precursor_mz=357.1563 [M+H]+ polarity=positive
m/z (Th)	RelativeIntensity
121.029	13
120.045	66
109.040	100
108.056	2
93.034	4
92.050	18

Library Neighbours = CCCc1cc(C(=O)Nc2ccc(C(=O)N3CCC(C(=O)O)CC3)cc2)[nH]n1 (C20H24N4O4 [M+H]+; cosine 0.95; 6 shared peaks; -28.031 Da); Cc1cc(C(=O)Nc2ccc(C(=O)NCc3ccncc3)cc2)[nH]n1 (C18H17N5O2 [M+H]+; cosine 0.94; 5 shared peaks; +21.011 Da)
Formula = C18H20N4O4
Precursor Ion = C18H21N4O4+
Fragments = 121.029 C7H5O2+, 120.045 C7H6NO+, 109.040 C5H5N2O+, 93.034 C6H5O+, 92.050 C6H6N+
Smiles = Cc1cc(C(=O)Nc2ccc(C(=O)N3CCC(C(=O)O)CC3)cc2)n[nH]1
Instrument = Bruker timsTOF Pro 2
Collision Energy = 60 eV
Ccs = 193.9
